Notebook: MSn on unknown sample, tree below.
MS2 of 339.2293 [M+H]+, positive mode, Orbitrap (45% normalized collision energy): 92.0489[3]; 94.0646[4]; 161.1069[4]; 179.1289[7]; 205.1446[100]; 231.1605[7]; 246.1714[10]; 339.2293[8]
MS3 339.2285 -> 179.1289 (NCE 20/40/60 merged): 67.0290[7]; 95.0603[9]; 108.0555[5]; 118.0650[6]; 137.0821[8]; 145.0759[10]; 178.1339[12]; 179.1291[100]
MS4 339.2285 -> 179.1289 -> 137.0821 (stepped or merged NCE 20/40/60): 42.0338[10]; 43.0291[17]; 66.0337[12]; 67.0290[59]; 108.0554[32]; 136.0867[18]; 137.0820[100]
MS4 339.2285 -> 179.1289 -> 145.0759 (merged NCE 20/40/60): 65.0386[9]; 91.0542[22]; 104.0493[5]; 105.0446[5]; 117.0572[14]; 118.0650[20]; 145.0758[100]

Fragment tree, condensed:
C19H27N6+ -(C10H12N2)-> C9H15N4+ -(C3H6)-> C6H9N4+
C19H27N6+ -(C10H12N2)-> C9H15N4+ -(H6N2)-> C9H9N2+
Formula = C19H26N6
Smiles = Cc1cc(N2CCCC2)nc(N2CCN(Cc3cccnc3)CC2)n1
